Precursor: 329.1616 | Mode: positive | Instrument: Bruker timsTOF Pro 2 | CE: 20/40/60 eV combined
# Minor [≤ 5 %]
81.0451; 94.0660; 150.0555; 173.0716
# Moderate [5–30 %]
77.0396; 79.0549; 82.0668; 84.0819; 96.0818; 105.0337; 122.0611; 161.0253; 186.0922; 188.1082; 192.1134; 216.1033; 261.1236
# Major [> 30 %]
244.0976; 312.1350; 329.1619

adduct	[M+H]+
neutral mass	328.1535
candidate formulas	C17H20N4O3 (+2.4 ppm), C12H21ClN8O (+5.0 ppm), C10H25FN6OS2 (+8.5 ppm); 44 CHNOPSFCl formulas within 10 ppm
formula	C17H20N4O3
fragments	312.1350 C17H18N3O3+; 261.1236 C14H17N2O3+; 244.0976 C14H14NO3+; 216.1033 C13H14NO2+; 192.1134 C10H14N3O+; 188.1082 C12H14NO+; 96.0818 C6H10N+; 84.0819 C5H10N+
diagnostic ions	84.0819 = tetrahydropyridinium (piperidine type), 77.0396 = phenyl
rdbe	10
smiles	NC(=O)c1cccc(OCC(=O)N2CCCC(n3cccn3)C2)c1
